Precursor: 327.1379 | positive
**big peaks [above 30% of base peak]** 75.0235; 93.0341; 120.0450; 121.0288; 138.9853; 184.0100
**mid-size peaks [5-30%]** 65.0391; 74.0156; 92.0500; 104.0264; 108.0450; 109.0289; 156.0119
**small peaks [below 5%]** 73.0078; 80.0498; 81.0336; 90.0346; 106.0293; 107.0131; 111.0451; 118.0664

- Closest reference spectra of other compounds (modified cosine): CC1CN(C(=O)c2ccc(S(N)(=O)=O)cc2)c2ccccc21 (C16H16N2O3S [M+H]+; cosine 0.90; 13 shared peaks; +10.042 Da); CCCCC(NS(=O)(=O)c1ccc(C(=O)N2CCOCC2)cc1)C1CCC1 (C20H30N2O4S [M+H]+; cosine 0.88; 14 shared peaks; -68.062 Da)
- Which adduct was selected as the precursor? [M+H]+
- neutral_monoisotopic_mass: 326.1300
- Formula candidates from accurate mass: C15H22N2O4S (+1.8 ppm), C14H27ClO4S (-3.8 ppm), C7H18F4N6O4 (-6.0 ppm), C10H20F2N6O2S (-9.3 ppm); 53 CHNOPSFCl formulas within 10 ppm
- State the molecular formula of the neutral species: C15H22N2O4S
- Which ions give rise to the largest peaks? 138.9853 C6H3O2S+; 120.0450 C7H6NO+; 92.0500 C6H6N+; 75.0235 C6H3+; 74.0156 C6H2+
- What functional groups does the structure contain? amide, sulfonamide, benzene ring, pyrrolidine
- Output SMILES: CC(C)COC1CCN(C(=O)c2ccc(S(N)(=O)=O)cc2)C1
- Instrument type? Bruker timsTOF Pro 2
- Collision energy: 60 eV
- Collision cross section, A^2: 184.9
